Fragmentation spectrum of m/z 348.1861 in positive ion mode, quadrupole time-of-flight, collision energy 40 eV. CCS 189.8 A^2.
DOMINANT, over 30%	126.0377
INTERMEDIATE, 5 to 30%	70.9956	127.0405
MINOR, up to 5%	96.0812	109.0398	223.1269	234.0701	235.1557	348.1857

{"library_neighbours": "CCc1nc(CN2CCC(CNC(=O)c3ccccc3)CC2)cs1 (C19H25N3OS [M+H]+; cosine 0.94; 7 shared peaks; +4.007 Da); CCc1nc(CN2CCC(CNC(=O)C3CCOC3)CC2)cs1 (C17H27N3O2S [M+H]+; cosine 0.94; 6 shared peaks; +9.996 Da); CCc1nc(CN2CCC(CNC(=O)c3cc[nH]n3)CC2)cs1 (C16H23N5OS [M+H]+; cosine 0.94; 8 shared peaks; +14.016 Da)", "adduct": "[M+H]+", "formula": "C17H25N5OS", "fragments": "234.0701 C11H12N3OS+, 126.0377 C6H8NS+", "smiles": "c1(C(=O)NCC2CCN(Cc3csc(CC)n3)CC2)ccnn1C"}
